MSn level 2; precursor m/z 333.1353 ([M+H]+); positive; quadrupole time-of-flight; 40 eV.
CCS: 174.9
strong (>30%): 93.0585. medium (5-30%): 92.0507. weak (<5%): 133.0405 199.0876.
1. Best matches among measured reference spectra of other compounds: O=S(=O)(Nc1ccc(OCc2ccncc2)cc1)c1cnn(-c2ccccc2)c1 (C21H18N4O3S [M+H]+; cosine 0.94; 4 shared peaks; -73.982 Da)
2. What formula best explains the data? C19H16N4O2
3. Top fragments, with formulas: 199.0876 C12H11N2O+, 133.0405 C7H5N2O+, 93.0585 C6H7N+, 92.0507 C6H6N+
4. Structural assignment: Cn1cc(C#N)cc1C(=O)Nc1cccc(OCc2ccncc2)c1
5. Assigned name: 4-cyano-1-methyl-N-{3-[(pyridin-4-yl)methoxy]phenyl}-1H-pyrrole-2-carboxamide
